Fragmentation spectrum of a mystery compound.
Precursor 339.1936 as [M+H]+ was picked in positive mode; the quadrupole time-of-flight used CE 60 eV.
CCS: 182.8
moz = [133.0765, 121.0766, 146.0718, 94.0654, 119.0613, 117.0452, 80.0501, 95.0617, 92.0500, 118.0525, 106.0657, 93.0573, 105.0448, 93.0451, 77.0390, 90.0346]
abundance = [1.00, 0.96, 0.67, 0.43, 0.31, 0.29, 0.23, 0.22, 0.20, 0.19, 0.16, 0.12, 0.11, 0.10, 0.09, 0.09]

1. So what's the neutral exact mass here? 338.1855
2. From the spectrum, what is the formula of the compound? C18H22N6O
3. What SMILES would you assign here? c1c(C2C(CNc3nccc(C)c3C#N)CCC(=O)N2C)cnn1C
